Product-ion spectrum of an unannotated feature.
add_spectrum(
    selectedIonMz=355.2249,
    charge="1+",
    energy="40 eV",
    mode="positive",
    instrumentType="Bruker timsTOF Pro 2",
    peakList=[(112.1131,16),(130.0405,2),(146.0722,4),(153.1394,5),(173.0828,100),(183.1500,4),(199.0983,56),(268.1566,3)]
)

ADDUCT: [M+H]+
FORMULA: C19H26N6O
GROUPS: lactam, tertiary amine, aniline nitrogen, pyridine, piperazine
SMILES: CC(C)N1CCCC(N2CCN(c3ccc4nccnc4n3)CC2)C1=O
